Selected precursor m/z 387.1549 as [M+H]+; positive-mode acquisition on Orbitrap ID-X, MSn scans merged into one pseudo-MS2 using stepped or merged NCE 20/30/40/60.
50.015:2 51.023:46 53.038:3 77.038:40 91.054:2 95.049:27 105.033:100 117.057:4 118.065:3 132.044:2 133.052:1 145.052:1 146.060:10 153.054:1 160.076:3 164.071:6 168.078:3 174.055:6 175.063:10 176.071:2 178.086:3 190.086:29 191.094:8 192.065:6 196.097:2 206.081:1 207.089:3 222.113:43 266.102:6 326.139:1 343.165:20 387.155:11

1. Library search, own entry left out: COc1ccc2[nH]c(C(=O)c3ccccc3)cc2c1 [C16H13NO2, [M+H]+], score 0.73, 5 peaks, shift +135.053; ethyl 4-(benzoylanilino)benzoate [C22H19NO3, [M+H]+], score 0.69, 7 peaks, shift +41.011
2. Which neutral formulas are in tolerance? C20H22N2O6 (-0.4 ppm), C12H26N4O8S (+1.3 ppm), C20H28ClFO2S (-1.6 ppm), C13H24F6N2O2S (+3.5 ppm); 56 CHNOPSFCl formulas within 5 ppm
3. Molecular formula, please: C20H22N2O6
4. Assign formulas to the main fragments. 343.165 C19H23N2O4+, 222.113 C12H16NO3+, 191.094 C11H13NO2+, 190.086 C11H12NO2+, 175.063 C10H9NO2+, 146.060 C9H8NO+, 105.033 C7H5O+, 77.038 C6H5+
5. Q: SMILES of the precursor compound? COc1cc(N2CC(CNC(=O)c3ccccc3)OC2=O)cc(OC)c1OC
